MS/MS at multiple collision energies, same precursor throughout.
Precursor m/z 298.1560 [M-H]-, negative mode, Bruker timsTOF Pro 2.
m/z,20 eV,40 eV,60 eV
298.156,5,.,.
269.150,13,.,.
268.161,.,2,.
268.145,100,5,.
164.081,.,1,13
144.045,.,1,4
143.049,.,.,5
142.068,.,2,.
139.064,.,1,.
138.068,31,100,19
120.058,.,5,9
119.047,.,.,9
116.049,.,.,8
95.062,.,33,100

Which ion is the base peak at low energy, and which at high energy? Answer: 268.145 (C16H18N3O-) and 95.062 (C5H7N2-), respectively.
{"fragments": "268.145 C16H18N3O-; 164.081 C8H10N3O-; 138.068 C6H8N3O-; 95.062 C5H7N2-", "formula": "C17H21N3O2", "smiles": "Cc1[nH]nc(C(=O)N2CCC(CO)(c3ccccc3)C2)c1C"}
